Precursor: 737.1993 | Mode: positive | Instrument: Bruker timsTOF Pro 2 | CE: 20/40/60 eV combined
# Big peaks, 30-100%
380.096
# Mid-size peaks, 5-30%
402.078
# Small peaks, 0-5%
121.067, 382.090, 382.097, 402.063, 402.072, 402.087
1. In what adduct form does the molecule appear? [2M+Na]+
2. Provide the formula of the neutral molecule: C16H20FNO5S
3. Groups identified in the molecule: carboxylic acid; sulfonamide; benzene ring; piperidine; aryl fluoride
4. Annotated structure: O=C(O)COc1ccc(S(=O)(=O)N2CCCC(C3CC3)C2)cc1F
5. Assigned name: 2-{4-[(3-cyclopropylpiperidin-1-yl)sulfonyl]-2-fluorophenoxy}acetic acid
